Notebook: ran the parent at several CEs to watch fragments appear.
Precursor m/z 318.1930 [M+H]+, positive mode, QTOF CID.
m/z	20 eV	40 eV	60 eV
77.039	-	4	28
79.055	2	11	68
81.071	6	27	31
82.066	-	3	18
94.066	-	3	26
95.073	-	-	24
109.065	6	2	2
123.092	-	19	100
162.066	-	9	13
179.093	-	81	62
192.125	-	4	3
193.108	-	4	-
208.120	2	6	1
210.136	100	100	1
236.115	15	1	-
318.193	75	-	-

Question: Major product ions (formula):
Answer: 236.115 C10H14N5O2+; 210.136 C9H16N5O+; 179.093 C8H11N4O+; 162.066 C8H8N3O+; 95.073 C6H9N+; 94.066 C6H8N+; 82.066 C5H8N+; 81.071 C6H9+
Question: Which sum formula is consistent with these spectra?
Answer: C16H23N5O2
Question: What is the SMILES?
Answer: CNC(=O)c1nc(C2CCN(C(=O)C3CC3C3CC3)CC2)n[nH]1
